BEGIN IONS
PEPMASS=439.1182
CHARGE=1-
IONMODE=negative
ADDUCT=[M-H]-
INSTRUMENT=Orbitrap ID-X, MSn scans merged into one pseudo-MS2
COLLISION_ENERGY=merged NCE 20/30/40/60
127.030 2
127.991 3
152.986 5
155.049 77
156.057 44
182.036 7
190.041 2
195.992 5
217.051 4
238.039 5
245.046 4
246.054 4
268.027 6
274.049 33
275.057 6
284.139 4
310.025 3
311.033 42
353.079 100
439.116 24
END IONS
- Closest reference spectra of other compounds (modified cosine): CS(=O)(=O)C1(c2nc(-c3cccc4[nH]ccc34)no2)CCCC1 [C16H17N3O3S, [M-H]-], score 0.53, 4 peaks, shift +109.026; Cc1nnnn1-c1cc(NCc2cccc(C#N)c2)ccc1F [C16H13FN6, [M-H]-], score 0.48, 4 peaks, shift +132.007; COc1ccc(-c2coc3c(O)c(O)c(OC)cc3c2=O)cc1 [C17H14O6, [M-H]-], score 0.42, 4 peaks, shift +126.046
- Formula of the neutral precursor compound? C22H21ClN4O4
- Interpreted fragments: 353.079 C18H14ClN4O2-; 311.033 C15H8ClN4O2-; 275.057 C15H7N4O2-; 182.036 C10H4N3O-; 156.057 C9H6N3-
- What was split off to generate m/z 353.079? C4H6O2
- What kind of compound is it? N-alkylindoles
- Structure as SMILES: CC(C)Oc1ncc(-c2nc(-c3cccc4c3ccn4CCCC(=O)O)no2)cc1Cl
